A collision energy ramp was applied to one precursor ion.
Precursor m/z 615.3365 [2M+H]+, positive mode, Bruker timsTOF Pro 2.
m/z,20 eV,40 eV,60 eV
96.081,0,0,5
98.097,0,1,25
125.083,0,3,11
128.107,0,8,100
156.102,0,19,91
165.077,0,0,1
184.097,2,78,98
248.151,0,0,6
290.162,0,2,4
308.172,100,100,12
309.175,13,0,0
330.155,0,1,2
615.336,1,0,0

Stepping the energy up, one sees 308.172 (C14H22N5O3+) lose its lead to 128.107 (C7H14NO+).
Question: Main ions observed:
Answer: 308.172 C14H22N5O3+; 184.097 C9H14NO3+; 156.102 C8H14NO2+; 128.107 C7H14NO+; 125.083 C5H9N4+; 98.097 C6H12N+
Question: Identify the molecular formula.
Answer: C14H21N5O3
Question: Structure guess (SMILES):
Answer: COC1CCCCN(CC(=O)N2CCn3cnnc3C2)C1=O
